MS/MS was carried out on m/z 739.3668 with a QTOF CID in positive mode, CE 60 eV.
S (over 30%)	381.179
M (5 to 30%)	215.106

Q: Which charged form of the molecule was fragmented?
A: [2M+Na]+
Q: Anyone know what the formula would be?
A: C20H26N2O4
Q: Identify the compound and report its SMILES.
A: C(=O)(Cc1coc2cc(C)c(C(C)C)cc12)N1CCOC(C(=O)NC)C1
Q: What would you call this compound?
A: N-methyl-4-{2-[6-methyl-5-(propan-2-yl)-1-benzofuran-3-yl]acetyl}morpholine-2-carboxamide
